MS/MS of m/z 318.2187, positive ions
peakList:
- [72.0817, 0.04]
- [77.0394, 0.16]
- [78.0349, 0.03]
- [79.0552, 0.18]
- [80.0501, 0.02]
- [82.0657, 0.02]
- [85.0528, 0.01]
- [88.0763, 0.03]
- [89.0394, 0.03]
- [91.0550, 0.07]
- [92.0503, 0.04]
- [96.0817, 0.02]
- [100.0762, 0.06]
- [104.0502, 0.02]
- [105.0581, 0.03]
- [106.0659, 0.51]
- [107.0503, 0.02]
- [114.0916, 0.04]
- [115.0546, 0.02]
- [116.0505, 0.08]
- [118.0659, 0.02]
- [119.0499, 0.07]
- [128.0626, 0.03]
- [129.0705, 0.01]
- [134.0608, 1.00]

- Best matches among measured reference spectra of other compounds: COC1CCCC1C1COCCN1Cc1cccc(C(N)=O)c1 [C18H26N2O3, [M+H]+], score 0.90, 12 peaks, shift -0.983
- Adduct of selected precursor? [M+H]+
- Candidate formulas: C15H28FN3O3 (-0.1 ppm), C18H27N3O2 (+3.5 ppm), C13H25F2N7 (-8.0 ppm), C15H28F5N (-8.7 ppm); 13 CHNOPSFCl formulas within 10 ppm
- Formula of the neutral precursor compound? C18H27N3O2
- Which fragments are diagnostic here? 100.0762 = methylene-morpholinium; 91.0550 = benzyl/tropylium; 77.0394 = phenyl
- Top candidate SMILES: CN1CCOC(CN(Cc2cccc(C(N)=O)c2)CC2CC2)C1
- MS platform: Bruker timsTOF Pro 2
- CE: 60 eV
- CCS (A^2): 174.2
